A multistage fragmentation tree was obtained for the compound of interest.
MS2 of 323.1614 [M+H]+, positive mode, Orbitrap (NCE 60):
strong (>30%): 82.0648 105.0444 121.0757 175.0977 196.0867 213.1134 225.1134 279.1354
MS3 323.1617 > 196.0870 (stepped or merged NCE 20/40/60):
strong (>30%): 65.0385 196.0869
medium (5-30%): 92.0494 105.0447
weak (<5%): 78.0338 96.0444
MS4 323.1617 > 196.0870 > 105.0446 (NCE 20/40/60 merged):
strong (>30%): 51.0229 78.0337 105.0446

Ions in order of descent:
C17H19N6O+ -(C5H9N3O)-> C12H10N3+
formula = C17H18N6O
smiles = OCCn1cc(Nc2nc(-c3cccnc3)nc3c2CCC3)cn1
